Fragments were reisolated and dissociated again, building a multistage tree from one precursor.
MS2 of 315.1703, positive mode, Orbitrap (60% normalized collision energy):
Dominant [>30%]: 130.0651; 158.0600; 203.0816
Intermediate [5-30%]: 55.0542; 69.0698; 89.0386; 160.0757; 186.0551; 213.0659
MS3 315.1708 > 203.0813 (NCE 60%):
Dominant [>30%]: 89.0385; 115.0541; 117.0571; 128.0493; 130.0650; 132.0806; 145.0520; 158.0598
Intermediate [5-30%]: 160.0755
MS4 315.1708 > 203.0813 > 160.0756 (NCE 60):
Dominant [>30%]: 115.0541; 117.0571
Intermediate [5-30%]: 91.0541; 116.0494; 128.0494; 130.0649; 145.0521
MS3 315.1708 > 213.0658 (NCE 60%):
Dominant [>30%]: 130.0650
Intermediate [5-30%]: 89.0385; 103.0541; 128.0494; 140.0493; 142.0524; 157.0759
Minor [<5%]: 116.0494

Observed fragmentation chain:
C18H23N2O3+ -(C7H12O)-> C11H11N2O2+ -(CHNO)-> C10H10NO+
C18H23N2O3+ -(C6H14O)-> C12H9N2O2+
adduct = [M+H]+
formula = C18H22N2O3
smiles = Cn1c(=O)cc(C(=O)NC2CCOC(C)(C)C2)c2ccccc21
